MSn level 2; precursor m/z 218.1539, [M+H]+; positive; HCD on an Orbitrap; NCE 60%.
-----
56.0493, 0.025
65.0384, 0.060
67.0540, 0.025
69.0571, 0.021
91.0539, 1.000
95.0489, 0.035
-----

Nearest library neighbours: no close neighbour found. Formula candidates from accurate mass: C14H19NO (-0.2 ppm). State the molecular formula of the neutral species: C14H19NO. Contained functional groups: primary amine; benzene ring. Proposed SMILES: NC1C2CCCC2C1OCc1ccccc1.
